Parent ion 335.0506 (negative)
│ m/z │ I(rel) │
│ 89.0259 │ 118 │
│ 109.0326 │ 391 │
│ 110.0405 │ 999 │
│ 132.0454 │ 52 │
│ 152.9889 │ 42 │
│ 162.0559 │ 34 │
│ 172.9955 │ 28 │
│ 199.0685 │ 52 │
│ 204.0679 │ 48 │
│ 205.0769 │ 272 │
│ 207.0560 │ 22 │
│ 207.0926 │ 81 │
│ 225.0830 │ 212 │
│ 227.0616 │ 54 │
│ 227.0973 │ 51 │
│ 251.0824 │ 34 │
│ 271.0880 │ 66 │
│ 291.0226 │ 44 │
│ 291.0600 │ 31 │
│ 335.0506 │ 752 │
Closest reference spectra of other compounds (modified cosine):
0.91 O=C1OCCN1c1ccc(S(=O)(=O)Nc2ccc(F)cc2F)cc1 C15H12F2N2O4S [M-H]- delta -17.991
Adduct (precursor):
[M-H]-
Possible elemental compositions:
C15H13FN2O4S (-0.4 ppm), C7H15ClF2N6O3S (-1.2 ppm), C18H9FN2O4 (+9.6 ppm); 117 CHNOPSFCl formulas within 10 ppm
Write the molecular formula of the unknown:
C15H13FN2O4S
Compound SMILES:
O=C1OCCN1c1ccc(S(=O)(=O)Nc2ccccc2F)cc1
Library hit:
N-(2-fluorophenyl)-4-(2-oxo-1,3-oxazolidin-3-yl)benzene-1-sulfonamide
Instrument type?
Bruker timsTOF Pro 2
Energy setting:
40 eV
Collision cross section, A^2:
187.9
